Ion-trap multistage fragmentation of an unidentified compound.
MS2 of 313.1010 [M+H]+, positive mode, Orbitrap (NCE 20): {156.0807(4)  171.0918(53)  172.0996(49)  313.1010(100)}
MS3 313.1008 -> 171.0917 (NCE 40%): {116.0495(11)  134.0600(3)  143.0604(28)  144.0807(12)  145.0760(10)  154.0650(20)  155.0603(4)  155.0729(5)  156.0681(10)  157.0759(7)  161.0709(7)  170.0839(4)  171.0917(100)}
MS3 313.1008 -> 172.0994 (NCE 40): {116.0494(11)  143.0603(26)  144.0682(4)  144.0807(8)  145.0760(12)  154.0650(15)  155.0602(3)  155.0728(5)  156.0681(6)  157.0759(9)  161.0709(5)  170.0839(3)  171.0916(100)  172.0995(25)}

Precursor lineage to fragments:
C17H17N2O2S+ -(C6H6O2S)-> C11H11N2+
C17H17N2O2S+ -(C6H5O2S)-> C11H12N2+
1. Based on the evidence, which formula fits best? C17H16N2O2S
2. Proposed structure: Nc1cccc2c1c1c(n2S(=O)(=O)c2ccccc2)CCC1
